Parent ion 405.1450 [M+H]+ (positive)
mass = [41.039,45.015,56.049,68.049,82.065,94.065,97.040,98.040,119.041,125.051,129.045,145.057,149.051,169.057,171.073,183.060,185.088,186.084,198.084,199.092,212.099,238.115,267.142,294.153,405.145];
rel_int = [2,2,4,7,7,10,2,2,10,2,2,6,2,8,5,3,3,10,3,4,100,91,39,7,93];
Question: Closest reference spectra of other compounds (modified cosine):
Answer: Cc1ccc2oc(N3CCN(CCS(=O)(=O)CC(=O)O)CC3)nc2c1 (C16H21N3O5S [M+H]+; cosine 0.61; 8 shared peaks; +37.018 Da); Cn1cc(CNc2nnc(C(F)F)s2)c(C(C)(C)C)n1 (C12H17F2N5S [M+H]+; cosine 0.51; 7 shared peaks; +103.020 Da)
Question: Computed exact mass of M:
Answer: 404.1384
Question: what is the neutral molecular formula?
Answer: C16H17F5N6O
Question: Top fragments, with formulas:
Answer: 267.142 C13H17F2N4+; 238.115 C12H14F2N3+; 212.099 C10H12F2N3+; 186.084 C8H10F2N3+; 171.073 C8H9F2N2+; 169.057 C8H7F2N2+; 82.065 C5H8N+; 68.049 C4H6N+
Question: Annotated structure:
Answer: FC(F)c1cc(N2CCN(Cc3nnc(C(F)(F)F)o3)CC2)nc(C2CC2)n1
Question: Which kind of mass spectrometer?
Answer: Orbitrap ID-X, MSn scans merged into one pseudo-MS2
Question: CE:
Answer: NCE 20/40/45/60 merged
